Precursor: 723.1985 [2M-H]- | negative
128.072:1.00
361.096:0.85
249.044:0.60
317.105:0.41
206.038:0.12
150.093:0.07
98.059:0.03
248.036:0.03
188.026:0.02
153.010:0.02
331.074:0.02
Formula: C18H19ClN2O4
Precursor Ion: C36H37Cl2N4O8-
Fragments: 361.096 C18H18ClN2O4-, 249.044 C12H10ClN2O2-, 206.038 C11H9ClNO-, 150.093 C9H12NO-, 128.072 C6H10NO2-
Smiles: CC1(C(=O)O)CCN(C(=O)CCc2ncc(-c3ccc(Cl)cc3)o2)C1
Instrument: Bruker timsTOF Pro 2
Collision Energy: 60 eV
Ccs: 250.6
